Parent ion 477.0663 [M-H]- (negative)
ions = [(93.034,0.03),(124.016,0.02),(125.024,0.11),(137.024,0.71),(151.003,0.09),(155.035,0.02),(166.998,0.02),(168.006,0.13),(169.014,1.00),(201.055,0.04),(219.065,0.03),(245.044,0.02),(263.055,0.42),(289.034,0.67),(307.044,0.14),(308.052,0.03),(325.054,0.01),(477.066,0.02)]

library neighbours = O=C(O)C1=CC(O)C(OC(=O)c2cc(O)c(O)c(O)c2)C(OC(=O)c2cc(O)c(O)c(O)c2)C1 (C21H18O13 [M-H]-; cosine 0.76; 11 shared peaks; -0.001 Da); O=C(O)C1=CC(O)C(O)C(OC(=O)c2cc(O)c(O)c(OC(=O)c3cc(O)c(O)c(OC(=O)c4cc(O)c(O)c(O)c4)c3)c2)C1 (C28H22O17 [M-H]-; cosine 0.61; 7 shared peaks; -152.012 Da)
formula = C21H18O13
fragments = 307.044 C14H11O8-; 289.034 C14H9O7-; 263.055 C13H11O6-; 169.014 C7H5O5-; 137.024 C7H5O3-
np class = Shikimates and Phenylpropanoids; Phenolic acids (C6-C1); Gallotannins
groups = carboxylic acid; ester; phenol; alcohol; benzene ring
smiles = O=C(O)C1=CC(OC(=O)c2cc(O)c(O)c(O)c2)C(O)C(OC(=O)c2cc(O)c(O)c(O)c2)C1
name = 3,5-Di-O-galloylshikimic acid
instrument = Orbitrap ID-X
collision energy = 30% (normalized)
